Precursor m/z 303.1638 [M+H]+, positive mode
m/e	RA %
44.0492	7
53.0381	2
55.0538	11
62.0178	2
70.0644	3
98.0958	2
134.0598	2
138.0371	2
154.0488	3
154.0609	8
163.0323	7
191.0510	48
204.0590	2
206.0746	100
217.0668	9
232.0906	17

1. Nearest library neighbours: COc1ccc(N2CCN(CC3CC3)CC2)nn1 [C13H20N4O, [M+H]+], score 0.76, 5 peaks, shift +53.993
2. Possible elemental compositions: C16H22N4S (0.0 ppm), C12H25ClF2N2O2 (-2.4 ppm), C13H23FN4OS (-3.8 ppm); 10 CHNOPSFCl formulas within 5 ppm
3. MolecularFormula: C16H22N4S
4. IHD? 8
5. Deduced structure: CCc1cc2c(N3CCN(C4CCC4)CC3)ncnc2s1
6. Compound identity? 1-cyclobutyl-4-{6-ethylthieno[2,3-d]pyrimidin-4-yl}piperazine
7. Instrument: Orbitrap ID-X
8. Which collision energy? NCE 60
